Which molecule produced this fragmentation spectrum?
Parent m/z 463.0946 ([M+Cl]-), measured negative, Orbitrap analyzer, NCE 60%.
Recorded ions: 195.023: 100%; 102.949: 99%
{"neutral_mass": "428.1251", "precursor_ion": "C21H21Cl2N4O4-", "formula": "C21H21ClN4O4", "rdbe": "13", "groups": "methoxy, urea, benzene ring, aryl chloride", "smiles": "COc1ccc(-c2ccc(=O)n(CCNC(=O)Nc3ccccc3Cl)n2)cc1OC"}
